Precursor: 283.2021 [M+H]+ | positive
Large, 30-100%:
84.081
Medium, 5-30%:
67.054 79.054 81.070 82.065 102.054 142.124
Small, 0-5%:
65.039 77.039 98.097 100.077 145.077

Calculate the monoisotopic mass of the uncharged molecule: 282.1943. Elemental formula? C15H26N2O3. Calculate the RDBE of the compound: 4. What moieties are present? amide; secondary amine; piperidine; morpholine. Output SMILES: O=C(COC1CCNCC1)N1CCOC2CCCCC21. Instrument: Bruker timsTOF Pro 2. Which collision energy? 60 eV. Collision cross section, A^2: 169.4.
